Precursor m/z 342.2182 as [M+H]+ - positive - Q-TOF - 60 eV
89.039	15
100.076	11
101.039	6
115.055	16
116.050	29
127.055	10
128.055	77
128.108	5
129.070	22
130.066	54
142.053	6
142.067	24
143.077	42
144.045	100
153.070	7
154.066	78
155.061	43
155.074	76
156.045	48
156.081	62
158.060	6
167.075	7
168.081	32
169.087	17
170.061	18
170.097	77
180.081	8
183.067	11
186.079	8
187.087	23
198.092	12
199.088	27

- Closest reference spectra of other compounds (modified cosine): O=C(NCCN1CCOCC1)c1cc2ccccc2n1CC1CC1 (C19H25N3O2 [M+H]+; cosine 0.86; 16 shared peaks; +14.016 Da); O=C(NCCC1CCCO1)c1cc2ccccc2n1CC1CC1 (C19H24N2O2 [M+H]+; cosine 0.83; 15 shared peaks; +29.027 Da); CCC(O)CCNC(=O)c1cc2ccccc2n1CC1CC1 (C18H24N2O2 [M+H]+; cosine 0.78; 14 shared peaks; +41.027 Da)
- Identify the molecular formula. C20H27N3O2
- Peak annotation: 170.097 C12H12N+; 156.081 C11H10N+; 156.045 C10H6NO+; 155.074 C11H9N+; 155.061 C10H7N2+; 154.066 C11H8N+; 144.045 C9H6NO+; 130.066 C9H8N+
- Propose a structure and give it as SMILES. O=C(NCCN1CCCOCC1)c1cc2ccccc2n1CC1CC1
- What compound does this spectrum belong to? 1-(cyclopropylmethyl)-N-[2-(1,4-oxazepan-4-yl)ethyl]-1H-indole-2-carboxamide
